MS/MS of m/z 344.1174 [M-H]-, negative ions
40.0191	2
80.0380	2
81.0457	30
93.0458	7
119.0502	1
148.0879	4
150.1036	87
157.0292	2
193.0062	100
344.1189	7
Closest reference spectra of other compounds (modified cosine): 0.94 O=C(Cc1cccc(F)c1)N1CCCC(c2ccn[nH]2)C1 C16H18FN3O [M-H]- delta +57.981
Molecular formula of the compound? C18H20ClN3O2
The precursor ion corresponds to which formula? C18H19ClN3O2-
What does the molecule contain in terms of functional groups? amide; benzene ring; piperidine; pyrazole; aryl chloride
Q: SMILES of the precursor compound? O=C(Cc1cc(Cl)cc2c1OCC2)N1CCCC(c2ccn[nH]2)C1
Which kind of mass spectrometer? Orbitrap ID-X, MSn scans merged into one pseudo-MS2
Collision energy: stepped or merged NCE 20/30/40/60
